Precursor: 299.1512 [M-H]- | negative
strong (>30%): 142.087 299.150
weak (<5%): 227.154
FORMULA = C16H20N4O2
PRECURSOR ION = C16H19N4O2-
RDBE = 9
SMILES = O=C(O)CCC1CCCN1Cc1cn(-c2ccccc2)nn1
INSTRUMENT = Bruker timsTOF Pro 2
COLLISION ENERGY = 20 eV
CCS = 182.1
